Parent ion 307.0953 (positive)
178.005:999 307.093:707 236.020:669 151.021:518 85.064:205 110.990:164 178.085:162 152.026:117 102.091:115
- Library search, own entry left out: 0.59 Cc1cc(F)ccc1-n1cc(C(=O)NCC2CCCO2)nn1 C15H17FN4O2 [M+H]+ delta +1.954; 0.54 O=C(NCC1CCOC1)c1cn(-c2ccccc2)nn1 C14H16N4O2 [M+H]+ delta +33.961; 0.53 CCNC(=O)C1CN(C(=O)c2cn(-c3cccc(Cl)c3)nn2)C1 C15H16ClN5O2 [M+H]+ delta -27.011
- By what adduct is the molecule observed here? [M+H]+
- State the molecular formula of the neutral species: C14H15ClN4O2
- IHD? 9
- MS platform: Orbitrap ID-X
- Which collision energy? 20% (normalized)
